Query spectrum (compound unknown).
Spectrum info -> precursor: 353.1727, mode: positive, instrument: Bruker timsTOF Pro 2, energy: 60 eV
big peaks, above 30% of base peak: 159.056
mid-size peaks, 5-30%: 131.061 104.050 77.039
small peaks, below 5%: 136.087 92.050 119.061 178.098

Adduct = [M+H]+
Formula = C18H20N6O2
Smiles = c1c(C)ccn2ncc(C(=O)NC3CCC(=O)NC3c3ccnn3C)c12
